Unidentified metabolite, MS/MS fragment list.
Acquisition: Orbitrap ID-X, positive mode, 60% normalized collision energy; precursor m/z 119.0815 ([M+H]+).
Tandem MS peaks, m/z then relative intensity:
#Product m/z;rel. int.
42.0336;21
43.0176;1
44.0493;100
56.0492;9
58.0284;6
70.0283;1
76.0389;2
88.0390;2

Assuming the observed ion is [M+H]+, M is 119.0815 - 1.0073 = 118.0742 Da.
Nothing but C4H10N2O2 fits inside 5 ppm (0.0 ppm off, RDBE 1).
Fragment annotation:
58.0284 C2H4NO+, loss of C2H7NO
56.0492 C3H6N+, loss of CH5NO2
44.0493 C2H6N+, loss of glycine (C2H5NO2)
42.0336 C2H4N+, loss of C2H7NO2
npclassifier: Amino acids and Peptides / Small peptides / Aminoacids
Common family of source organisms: Cycadaceae
This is alpha-Amino-beta-methylaminopropionic acid (C4H10N2O2): CNCC(N)C(=O)O
